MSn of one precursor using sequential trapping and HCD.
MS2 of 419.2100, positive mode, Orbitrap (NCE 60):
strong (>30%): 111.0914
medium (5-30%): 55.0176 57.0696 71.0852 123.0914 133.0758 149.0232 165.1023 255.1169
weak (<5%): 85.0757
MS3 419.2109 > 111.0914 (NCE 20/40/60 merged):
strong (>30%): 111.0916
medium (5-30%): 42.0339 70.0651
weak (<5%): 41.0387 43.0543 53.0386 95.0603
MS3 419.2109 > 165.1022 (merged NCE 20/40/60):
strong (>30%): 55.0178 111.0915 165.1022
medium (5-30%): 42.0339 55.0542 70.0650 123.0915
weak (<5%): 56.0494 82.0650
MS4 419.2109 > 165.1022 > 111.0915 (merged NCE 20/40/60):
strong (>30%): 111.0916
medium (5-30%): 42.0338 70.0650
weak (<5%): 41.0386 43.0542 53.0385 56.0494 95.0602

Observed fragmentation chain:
C21H31N4O3S+ -(C15H20N2O3S)-> C6H11N2+
C21H31N4O3S+ -(C12H18N2O2S)-> C9H13N2O+ -(C3H2O)-> C6H11N2+
- What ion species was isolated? [M+H]+
- State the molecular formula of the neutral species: C21H30N4O3S
- Best-matching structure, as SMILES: Cc1ccc(S(=O)(=O)N2CCN(C(=O)CCn3nc(C)c(C)c3C)CC2)cc1C
